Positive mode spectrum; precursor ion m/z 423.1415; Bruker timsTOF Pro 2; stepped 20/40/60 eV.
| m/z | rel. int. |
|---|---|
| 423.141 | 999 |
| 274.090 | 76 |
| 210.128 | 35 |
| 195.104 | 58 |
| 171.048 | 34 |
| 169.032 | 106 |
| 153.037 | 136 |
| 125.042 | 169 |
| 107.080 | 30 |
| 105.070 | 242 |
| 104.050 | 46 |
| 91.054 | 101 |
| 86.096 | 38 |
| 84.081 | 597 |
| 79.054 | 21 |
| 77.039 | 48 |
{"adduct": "[M+H]+", "precursor_ion": "C20H27N2O4S2+", "fragments": "274.090 C15H16NO2S+; 169.032 C8H9O2S+; 153.037 C8H9OS+; 125.042 C7H9S+; 105.070 C8H9+; 91.054 C7H7+; 84.081 C5H10N+; 77.039 C6H5+", "diagnostic_ions": "84.081 = tetrahydropyridinium (piperidine type); 77.039 = phenyl", "formula": "C20H26N2O4S2", "smiles": "Cc1cc(C)ccc1S(=O)(=O)Nc1cc(S(=O)(=O)N2CCCCC2)ccc1C"}
